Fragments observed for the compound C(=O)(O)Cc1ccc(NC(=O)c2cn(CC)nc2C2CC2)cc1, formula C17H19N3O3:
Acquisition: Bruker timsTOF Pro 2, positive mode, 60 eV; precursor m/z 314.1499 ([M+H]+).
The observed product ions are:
over 30%	80.050 [C5H6N+] 107.061 [C6H7N2+] 135.056 [C7H7N2O+]
5 to 30%	108.045 [C6H6NO+] 135.092 [C8H11N2+] 81.045 77.039 [C6H5+] 106.066 [C7H8N+] 163.087 [C9H11N2O+] 68.013
up to 5%	106.053 [C6H6N2+] 93.058 [C6H7N+]
CCS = 173.3
